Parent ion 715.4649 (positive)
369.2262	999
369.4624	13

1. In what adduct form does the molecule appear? [2M+Na]+
2. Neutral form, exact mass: 346.2369
3. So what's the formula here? C19H30N4O2
4. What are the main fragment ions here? 369.2262 C19H30N4NaO2+
5. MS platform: Bruker timsTOF Pro 2
6. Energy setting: stepped 20/40/60 eV
7. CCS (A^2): 271.1
